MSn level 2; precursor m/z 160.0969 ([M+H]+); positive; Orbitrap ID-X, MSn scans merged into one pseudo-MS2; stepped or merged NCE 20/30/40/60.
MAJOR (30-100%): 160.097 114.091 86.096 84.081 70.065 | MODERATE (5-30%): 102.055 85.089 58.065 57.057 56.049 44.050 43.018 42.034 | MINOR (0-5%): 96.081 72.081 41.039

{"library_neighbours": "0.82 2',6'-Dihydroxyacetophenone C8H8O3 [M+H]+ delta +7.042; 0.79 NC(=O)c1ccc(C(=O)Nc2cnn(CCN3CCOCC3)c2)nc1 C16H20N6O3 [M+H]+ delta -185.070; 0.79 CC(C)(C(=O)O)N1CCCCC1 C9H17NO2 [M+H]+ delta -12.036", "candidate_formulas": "C7H13NO3 (+0.5 ppm)", "formula": "C7H13NO3", "fragments": "114.091 C6H12NO+, 84.081 C5H10N+, 70.065 C4H8N+", "neutral_losses": "CH2O2 (formic acid (or H2O + CO)) to 114.091", "groups": "carboxylic acid; tertiary amine; morpholine", "smiles": "CC1CN(C)CC(C(=O)O)O1"}
